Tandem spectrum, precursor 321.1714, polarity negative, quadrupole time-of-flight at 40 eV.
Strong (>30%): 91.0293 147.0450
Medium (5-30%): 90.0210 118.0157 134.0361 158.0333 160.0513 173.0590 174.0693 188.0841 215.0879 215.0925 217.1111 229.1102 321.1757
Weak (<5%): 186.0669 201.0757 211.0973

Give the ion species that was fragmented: [M-H]-. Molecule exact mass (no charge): 322.1794. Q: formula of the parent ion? C19H21N4O-. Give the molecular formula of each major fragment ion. 229.1102 C12H13N4O-, 174.0693 C9H8N3O-, 173.0590 C9H7N3O-, 160.0513 C8H6N3O-, 147.0450 C7H5N3O-, 118.0157 C6H2N2O-, 91.0293 C5H3N2-, 90.0210 C5H2N2-. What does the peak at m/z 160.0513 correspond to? C8H6N3O-. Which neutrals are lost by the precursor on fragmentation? C7H8 (toluene) to 229.1102. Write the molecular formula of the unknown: C19H22N4O. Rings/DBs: 11. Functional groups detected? amide; tertiary amine; nitrile; benzene ring; pyrrolidine. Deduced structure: N#Cc1c[nH]c(C(=O)NCC2CCN(CCc3ccccc3)C2)c1.
